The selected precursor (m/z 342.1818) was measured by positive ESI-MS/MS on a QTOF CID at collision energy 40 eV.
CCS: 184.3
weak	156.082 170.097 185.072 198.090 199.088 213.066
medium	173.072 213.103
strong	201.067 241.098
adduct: [M+H]+
neutral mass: 341.1739
precursor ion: C19H24N3O3+
fragments: 241.098 C14H13N2O2+; 213.103 C13H13N2O+; 201.067 C11H9N2O2+; 173.072 C10H9N2O+
formula: C19H23N3O3
rdbe: 10
groups: amide, benzene ring, morpholine, pyrimidine
smiles: CC1COCCN1C(=O)CCc1nc2ccccc2c(=O)n1C1CC1
name: 3-cyclopropyl-2-[3-(3-methylmorpholin-4-yl)-3-oxopropyl]-3,4-dihydroquinazolin-4-one
